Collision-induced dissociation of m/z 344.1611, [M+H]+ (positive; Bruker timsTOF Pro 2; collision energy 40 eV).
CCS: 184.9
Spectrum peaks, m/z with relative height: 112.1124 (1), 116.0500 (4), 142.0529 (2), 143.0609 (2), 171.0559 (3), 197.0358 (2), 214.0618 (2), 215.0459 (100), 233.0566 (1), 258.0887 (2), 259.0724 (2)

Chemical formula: C18H21N3O4. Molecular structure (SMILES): CCCC1CN(C(=O)c2cc(C(=O)O)n(-c3ccccc3)n2)CCO1.
